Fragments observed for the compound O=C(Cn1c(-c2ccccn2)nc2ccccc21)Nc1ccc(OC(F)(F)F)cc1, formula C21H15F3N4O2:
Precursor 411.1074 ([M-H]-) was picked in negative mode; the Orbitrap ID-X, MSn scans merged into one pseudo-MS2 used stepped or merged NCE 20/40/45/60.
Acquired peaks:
84.991:21 117.046:4 141.046:5 142.041:30 167.062:6 176.033:5 180.069:4 181.077:6 182.072:12 193.064:4 194.072:53 205.064:3 206.072:51 207.080:3 208.088:100 411.108:9
